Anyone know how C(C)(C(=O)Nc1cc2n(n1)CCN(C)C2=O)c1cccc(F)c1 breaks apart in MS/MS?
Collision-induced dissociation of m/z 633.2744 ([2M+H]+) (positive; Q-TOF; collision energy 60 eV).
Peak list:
317.141	999
167.094	457
123.060	352
177.079	125
299.130	118
130.068	50
